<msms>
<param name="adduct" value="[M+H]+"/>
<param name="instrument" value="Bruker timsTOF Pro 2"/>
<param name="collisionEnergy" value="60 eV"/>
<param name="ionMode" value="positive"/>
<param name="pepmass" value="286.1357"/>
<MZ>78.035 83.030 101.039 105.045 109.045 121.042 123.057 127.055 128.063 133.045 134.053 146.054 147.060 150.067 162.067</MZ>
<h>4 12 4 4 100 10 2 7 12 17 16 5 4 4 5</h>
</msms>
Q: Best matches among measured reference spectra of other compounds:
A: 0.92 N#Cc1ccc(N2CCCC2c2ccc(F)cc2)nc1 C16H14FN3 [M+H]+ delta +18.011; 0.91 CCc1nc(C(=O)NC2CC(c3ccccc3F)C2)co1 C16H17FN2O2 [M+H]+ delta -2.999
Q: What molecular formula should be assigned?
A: C16H16FN3O
Q: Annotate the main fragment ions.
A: 134.053 C9H7F+; 133.045 C9H6F+; 109.045 C7H6F+
Q: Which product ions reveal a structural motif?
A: 109.045 = fluorobenzyl
Q: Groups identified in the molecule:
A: amide, benzene ring, pyridine, pyrrolidine, aryl fluoride
Q: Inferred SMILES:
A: NC(=O)c1ccnc(N2CCCC2c2ccc(F)cc2)c1
